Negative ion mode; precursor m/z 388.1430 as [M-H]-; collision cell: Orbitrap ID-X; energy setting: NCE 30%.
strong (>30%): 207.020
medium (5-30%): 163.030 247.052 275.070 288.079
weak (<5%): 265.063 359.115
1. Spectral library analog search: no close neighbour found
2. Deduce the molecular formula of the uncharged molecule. C18H20FN5O4
3. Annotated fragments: 359.115 C17H16FN4O4-, 288.079 C14H11FN3O3-, 207.020 C12H3N2O2-
4. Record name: Gemifloxacin
5. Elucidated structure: CON=C1CN(c2nc3c(cc2F)c(=O)c(C(=O)O)cn3C2CC2)CC1CN
